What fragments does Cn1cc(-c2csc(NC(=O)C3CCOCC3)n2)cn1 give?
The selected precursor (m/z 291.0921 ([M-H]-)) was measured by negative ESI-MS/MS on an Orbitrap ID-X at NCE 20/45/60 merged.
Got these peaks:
ms2 = {41.014: 22, 57.975: 29, 153.066: 404, 163.008: 22, 178.031: 94, 179.039: 119, 291.092: 999}
